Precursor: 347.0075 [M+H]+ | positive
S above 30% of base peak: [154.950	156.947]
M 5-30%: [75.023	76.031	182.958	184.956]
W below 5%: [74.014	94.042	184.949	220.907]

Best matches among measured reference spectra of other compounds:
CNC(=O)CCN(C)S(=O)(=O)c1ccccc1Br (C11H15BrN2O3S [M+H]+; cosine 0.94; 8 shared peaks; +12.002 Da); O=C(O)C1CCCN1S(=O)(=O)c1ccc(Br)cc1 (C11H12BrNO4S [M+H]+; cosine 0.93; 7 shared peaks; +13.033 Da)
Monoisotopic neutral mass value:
345.9987
Empirical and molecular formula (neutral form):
C12H15BrN2O3S
Interpret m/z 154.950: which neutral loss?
C6H12N2O3S
Name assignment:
3-(2-bromobenzenesulfonamido)-N-cyclopropylpropanamide
Propose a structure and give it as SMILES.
O=C(CCNS(=O)(=O)c1ccccc1Br)NC1CC1
MS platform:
Bruker timsTOF Pro 2
Which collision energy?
60 eV
CCS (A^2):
165.2
